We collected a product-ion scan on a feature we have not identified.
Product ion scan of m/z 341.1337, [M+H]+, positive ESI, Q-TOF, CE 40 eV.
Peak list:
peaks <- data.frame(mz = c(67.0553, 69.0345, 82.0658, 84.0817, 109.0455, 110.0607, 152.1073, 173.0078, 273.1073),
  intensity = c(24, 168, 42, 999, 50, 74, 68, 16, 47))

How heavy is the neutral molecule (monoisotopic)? 340.1257
Formula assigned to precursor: C16H22FN2O3S+
What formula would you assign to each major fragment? 273.1073 C12H18FN2O2S+, 152.1073 C9H14NO+, 109.0455 C7H6F+, 84.0817 C5H10N+, 69.0345 C4H5O+
The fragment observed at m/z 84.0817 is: C5H10N+
The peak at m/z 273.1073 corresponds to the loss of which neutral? C4H4O
Characteristic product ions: 109.0455 = fluorobenzyl; 84.0817 = tetrahydropyridinium (piperidine type)
State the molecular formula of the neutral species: C16H21FN2O3S
Sum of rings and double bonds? 7
Functional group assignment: amide, sulfonamide, benzene ring, piperidine, aryl fluoride
Top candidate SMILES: Cc1cc(F)cc(S(=O)(=O)NC2CCN(C(=O)C3CC3)CC2)c1
